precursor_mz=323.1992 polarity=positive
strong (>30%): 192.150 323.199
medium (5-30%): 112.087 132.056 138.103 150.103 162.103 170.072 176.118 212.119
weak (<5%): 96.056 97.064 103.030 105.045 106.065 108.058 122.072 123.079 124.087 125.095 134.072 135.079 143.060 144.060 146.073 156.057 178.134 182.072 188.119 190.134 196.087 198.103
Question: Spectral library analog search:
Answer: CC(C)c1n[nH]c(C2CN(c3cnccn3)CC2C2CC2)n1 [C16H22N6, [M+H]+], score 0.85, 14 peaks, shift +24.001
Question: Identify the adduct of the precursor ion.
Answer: [M+H]+
Question: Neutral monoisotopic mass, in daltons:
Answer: 322.1906
Question: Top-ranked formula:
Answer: C18H22N6
Question: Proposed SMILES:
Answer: CC(C)c1n[nH]c(C2CN(c3ccc(C#N)nc3)CC2C2CC2)n1
Question: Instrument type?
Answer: Bruker timsTOF Pro 2
Question: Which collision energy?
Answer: stepped 20/40/60 eV
